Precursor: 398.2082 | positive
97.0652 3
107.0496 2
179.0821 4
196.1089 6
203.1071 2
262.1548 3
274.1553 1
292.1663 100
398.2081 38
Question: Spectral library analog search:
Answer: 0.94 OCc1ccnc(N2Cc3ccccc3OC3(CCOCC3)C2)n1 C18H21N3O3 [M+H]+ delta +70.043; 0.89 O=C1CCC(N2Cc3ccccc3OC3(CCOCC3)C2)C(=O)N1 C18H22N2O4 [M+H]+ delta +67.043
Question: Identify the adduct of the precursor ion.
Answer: [M+H]+
Question: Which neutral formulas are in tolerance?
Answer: C22H27N3O4 (+1.9 ppm), C19H34ClF2NOS (-2.1 ppm), C14H28F5N3O4 (+2.3 ppm), C13H26F3N9S (+6.4 ppm); 72 CHNOPSFCl formulas within 10 ppm
Question: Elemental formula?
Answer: C22H27N3O4
Question: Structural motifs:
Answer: amide; benzene ring; pyrazole
Question: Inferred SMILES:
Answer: CC1Cc2c(C(=O)N3Cc4ccccc4OC4(CCOCC4)C3)n[nH]c2C(C)O1
Question: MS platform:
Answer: Bruker timsTOF Pro 2
Question: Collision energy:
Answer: 20 eV
Question: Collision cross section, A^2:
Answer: 194.5
